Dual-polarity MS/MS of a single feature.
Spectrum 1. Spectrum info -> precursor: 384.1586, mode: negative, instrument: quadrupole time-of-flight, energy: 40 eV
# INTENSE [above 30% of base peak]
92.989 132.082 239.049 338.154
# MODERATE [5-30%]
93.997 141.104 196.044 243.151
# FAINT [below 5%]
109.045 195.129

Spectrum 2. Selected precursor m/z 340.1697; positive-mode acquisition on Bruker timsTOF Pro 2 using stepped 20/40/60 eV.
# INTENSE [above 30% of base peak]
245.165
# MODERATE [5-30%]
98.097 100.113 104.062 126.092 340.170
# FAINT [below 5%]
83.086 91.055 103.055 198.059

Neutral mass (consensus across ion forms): 339.1604 from 384.1586 as [M+HCOO]-; 339.1624 from 340.1697 as [M+H]+
Identify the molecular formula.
C16H25N3O3S
MS2 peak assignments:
from the [M+HCOO]- precursor, 338.154 C16H24N3O3S-; 239.049 C10H11N2O3S-; 141.104 C7H13N2O-; 132.082 C9H10N-; 92.989 CH3NO2S-
SMILES:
CNS(=O)(=O)Cc1ccc(CNC(=O)N2CCCCCC2)cc1
